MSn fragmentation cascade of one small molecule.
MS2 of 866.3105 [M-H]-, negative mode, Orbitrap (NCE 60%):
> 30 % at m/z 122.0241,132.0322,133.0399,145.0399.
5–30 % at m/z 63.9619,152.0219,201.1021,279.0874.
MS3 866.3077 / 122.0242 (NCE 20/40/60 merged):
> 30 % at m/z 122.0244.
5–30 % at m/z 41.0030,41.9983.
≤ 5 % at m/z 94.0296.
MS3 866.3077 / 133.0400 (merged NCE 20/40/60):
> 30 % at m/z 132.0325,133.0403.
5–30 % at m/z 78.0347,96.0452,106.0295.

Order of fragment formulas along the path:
C45H49ClN7O7S-, minus C38H44ClN5O6S gives C7H5N2O-
Formula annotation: C45H50ClN7O7S. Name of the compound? Venetoclax. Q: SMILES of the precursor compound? CC1(C)CCC(CN2CCN(c3ccc(C(=O)NS(=O)(=O)c4ccc(NCC5CCOCC5)c([N+](=O)[O-])c4)c(Oc4cnc5[nH]ccc5c4)c3)CC2)=C(c2ccc(Cl)cc2)C1.
